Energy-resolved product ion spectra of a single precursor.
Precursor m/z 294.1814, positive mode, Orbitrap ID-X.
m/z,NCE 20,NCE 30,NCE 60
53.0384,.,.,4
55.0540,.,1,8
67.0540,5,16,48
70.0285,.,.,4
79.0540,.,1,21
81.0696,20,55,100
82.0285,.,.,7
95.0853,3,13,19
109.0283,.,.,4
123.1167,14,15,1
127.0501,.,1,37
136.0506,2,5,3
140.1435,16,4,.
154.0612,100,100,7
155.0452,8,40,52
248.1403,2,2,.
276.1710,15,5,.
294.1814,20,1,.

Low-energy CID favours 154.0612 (C6H8N3O2+), whereas high-energy CID favours 81.0696 (C6H9+).
adduct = [M+H]+
fragments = 276.1710 C15H22N3O2+, 154.0612 C6H8N3O2+, 140.1435 C9H18N+, 123.1167 C9H15+, 95.0853 C7H11+, 81.0696 C6H9+, 79.0540 C6H7+, 67.0540 C5H7+
formula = C15H23N3O3
smiles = C(=O)(NC(CCO)C1CCCCC1)c1ccc(OC)nn1
